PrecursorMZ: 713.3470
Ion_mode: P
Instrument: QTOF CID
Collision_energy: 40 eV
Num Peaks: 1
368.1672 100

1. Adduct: [2M+Na]+
2. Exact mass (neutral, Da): 345.1776
3. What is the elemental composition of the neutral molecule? C15H22F3N5O
